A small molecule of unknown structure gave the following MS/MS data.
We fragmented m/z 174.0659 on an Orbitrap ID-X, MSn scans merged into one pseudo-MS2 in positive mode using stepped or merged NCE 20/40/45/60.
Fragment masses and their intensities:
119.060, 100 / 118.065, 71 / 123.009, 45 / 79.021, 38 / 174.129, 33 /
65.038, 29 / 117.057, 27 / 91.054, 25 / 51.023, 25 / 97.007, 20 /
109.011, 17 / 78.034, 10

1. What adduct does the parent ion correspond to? [M+H-H2O]+
2. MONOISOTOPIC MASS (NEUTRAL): 191.0695
3. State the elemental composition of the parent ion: C9H8N3O+
4. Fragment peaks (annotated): 78.034 C5H4N+, 65.038 C5H5+, 51.023 C4H3+
5. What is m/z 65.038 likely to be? C5H5+
6. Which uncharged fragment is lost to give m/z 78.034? C4H4N2O
7. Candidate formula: C9H9N3O2
8. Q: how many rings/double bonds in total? 7
9. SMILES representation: Cn1cccc1-c1cc(C(=O)O)[nH]n1
